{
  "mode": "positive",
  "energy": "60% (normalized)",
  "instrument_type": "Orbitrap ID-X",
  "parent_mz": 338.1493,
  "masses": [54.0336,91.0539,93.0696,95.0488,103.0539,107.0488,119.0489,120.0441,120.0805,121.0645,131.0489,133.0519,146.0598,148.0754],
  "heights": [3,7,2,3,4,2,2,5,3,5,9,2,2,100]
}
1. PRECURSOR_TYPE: [M+H]+
2. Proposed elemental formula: C19H19N3O3
3. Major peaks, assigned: 148.0754 C9H10NO+, 131.0489 C9H7O+, 91.0539 C7H7+
4. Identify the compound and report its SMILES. C1CNC(c2nc(-c3ccc(C)c(OC)c3)no2)c2ccccc2O1
